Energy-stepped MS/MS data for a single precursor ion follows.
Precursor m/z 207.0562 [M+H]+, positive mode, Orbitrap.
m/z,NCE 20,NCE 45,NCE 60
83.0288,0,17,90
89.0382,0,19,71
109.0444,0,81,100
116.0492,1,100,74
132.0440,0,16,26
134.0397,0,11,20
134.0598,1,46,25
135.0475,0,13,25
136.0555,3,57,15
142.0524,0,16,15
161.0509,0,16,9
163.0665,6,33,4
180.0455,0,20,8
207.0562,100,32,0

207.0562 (C10H8FN2O2+) is most intense at low collision energy but is overtaken by 109.0444 (C7H6F+) at high collision energy.
Fragments	163.0665 C9H8FN2+, 161.0509 C9H6FN2+, 142.0524 C9H6N2+, 109.0444 C7H6F+
Formula	C10H7FN2O2
Smiles	O=C(O)c1ccc(-n2cccn2)c(F)c1
